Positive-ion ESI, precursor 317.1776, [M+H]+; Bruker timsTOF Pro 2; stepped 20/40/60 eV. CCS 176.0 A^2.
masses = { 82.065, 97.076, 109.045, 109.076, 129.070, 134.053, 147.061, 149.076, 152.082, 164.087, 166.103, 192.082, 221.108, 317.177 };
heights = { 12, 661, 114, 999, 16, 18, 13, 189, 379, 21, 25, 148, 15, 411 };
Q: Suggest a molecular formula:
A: C17H21FN4O
Q: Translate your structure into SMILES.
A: Cc1c(CNC(=O)N2CCCC2c2ccc(F)cc2)cnn1C
